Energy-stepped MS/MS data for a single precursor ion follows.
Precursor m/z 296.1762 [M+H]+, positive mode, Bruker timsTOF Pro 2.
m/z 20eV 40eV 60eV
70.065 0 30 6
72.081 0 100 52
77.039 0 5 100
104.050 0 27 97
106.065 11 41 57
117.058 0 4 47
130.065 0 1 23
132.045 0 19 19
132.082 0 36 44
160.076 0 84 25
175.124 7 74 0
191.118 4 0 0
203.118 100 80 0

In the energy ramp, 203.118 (C12H15N2O+) starts as the base peak and 77.039 (C6H5+) ends as it.
Formula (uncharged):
C18H21N3O
Compound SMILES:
CN(CCc1ccncc1)C1CCN(c2ccccc2)C1=O
